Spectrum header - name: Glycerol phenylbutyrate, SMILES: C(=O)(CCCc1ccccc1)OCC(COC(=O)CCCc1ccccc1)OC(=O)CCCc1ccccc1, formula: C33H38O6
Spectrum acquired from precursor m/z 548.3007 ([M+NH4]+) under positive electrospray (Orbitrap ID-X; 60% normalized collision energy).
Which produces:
s, 30-100%:
147.080 [C10H11O+]; 129.069 [C10H9+]; 91.054 [C7H7+]
w, 0-5%:
128.062 [C10H8+]; 119.085 [C9H11+]; 117.070 [C9H9+]; 105.070 [C8H9+]
